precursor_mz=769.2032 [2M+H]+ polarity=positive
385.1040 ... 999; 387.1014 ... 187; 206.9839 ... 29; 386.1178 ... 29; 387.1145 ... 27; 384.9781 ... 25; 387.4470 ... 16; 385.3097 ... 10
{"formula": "C17H16ClF3N4O", "instrument": "Bruker timsTOF Pro 2", "collision_energy": "stepped 20/40/60 eV", "ccs": "249.0"}
